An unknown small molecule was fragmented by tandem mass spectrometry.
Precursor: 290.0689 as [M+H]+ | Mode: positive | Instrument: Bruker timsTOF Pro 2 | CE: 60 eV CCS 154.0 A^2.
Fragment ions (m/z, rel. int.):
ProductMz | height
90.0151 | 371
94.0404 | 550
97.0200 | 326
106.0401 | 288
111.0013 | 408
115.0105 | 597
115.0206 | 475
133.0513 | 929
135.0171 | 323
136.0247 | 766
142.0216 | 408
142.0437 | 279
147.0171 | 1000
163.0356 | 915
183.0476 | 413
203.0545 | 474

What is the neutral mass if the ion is [M+H]+? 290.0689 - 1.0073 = 289.0616 Da.
Elemental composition C10H10F3N5S (+2.5 ppm, RDBE 7), picked from 42 formulas within 10 ppm.
Sub-formulas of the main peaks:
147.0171 C5H2F3N2+, loss of C5H9N3S
142.0437 C5H8N3S+, loss of C5H3F3N2
111.0013 C4H3N2S+, loss of C6H8F3N3
94.0404 C4H4N3+, loss of C6H7F3N2S
Likely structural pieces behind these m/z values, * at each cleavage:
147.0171 *c1nccc(C(F)(F)F)n1
142.0437 *Sc1nnc(C)n1CC
111.0013 *Sc1nccc(*)n1
In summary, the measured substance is CCn1c(C)nnc1Sc1nccc(C(F)(F)F)n1, of composition C10H10F3N5S.
